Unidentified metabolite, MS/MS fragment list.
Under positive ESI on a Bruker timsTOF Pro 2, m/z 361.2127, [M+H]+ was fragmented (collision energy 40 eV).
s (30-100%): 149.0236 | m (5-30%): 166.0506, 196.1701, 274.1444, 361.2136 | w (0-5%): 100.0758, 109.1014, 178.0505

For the [M+H]+ case the neutral comes to 361.2127 - 1.0073 = 360.2054 Da.
40 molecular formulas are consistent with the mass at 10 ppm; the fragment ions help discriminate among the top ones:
C13H28N8O2S -0.5 ppm, 36%
C20H28N2O4 +1.4 ppm, 100%
C18H30F2N2OS +2.0 ppm, 100%
C15H29ClN6O2 +3.8 ppm, 100%
C11H27F3N8S +6.3 ppm, 94%
Equal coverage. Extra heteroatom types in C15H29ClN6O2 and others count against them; C20H28N2O4 stands (+1.4 ppm, RDBE 8).
Assigned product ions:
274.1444 C16H20NO3+, loss of morpholine (C4H9NO)
196.1701 C12H22NO+, loss of C8H7NO3
178.0505 C9H8NO3+, loss of C11H21NO
166.0506 C8H8NO3+, loss of C12H21NO
149.0236 C8H5O3+, loss of C12H24N2O
109.1014 C8H13+, loss of C12H16N2O4
Compound: O=C(NCC1(CN2CCOCC2)CCCCC1)c1cccc2c1OCO2; Formula: C20H28N2O4
